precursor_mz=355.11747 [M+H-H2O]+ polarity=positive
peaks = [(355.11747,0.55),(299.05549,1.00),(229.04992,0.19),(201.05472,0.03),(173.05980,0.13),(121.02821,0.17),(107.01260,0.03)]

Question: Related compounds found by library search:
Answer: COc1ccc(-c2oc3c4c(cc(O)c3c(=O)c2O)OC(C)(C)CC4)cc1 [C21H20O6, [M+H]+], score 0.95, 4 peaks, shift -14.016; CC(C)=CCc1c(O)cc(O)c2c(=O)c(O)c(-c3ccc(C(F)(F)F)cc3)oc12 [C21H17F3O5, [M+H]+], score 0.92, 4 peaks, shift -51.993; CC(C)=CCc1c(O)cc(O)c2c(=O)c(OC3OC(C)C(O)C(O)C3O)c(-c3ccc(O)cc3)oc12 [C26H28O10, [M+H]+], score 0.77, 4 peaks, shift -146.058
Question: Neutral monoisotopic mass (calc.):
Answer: 372.1209
Question: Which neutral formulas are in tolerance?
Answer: C20H20O7 (-0.4 ppm), C14H26Cl2N2O5 (-3.0 ppm), C17H20N6S2 (+4.5 ppm); 59 CHNOPSFCl formulas within 5 ppm
Question: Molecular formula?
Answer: C20H20O7
Question: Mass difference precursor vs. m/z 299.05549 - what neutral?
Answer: C4H8
Question: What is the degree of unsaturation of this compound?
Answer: 11
Question: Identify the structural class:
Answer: Phenylpropanoids and polyketides > Flavonoids > Flavones
Question: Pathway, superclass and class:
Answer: Shikimates and Phenylpropanoids > Flavonoids
Question: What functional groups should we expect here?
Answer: phenol, alcohol, benzene ring
Question: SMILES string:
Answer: CC(C)(O)CCc1c(O)cc(O)c2c(=O)c(O)c(-c3ccc(O)cc3)oc12
Question: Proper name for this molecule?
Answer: Noricaritin
Question: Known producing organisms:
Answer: Vicia faba
Question: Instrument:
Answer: Orbitrap ID-X
Question: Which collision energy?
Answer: merged NCE 20/45/60
